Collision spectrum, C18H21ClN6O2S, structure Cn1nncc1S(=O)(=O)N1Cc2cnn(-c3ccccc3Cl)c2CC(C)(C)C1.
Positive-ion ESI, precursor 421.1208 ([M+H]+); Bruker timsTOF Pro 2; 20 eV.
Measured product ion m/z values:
m/e	Int.	ion
82.041	2	C3H4N3+
205.053	7	C11H10ClN2+
276.127	71	C15H19ClN3+
322.078	19	C15H17ClN3OS+
323.085	13
340.089	6	C15H19ClN3O2S+
421.121	100	C18H22ClN6O2S+
